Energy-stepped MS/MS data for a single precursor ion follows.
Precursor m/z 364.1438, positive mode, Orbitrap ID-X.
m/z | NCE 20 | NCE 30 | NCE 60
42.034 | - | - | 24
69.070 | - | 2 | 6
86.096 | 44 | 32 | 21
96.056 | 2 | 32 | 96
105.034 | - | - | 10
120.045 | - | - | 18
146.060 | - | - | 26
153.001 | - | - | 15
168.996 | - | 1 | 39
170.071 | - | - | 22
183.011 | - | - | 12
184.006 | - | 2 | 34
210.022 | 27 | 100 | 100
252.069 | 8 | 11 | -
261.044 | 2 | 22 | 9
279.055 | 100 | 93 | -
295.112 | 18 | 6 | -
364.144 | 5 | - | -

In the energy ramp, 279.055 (C11H11N4O3S+) starts as the base peak and 210.022 (C9H8NO3S+) ends as it.
adduct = [M+H]+
formula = C16H21N5O3S
smiles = c1ncnn1CCNC(=O)c1ccccc1S(=O)(=O)N1CCCCC1
